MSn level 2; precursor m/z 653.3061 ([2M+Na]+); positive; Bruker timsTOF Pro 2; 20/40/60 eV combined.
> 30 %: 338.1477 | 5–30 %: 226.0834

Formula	C17H21N3O3
Fragments	338.1477 C17H21N3NaO3+; 226.0834 C12H13NNaO2+
Rdbe	9
Smiles	COc1cccc(C2(NC(=O)Nc3c(C)noc3C)CCC2)c1
